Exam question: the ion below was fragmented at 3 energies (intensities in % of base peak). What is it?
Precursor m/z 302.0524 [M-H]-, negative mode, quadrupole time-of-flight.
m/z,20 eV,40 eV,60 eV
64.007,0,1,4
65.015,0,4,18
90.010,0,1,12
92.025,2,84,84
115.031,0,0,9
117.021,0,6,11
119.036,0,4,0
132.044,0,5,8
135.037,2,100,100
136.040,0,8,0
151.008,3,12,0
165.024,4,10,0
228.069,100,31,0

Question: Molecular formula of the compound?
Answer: C13H10FN5OS
Question: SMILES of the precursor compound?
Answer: N#Cc1cnc(SCC(=O)Nc2ccc(F)cc2)nc1N
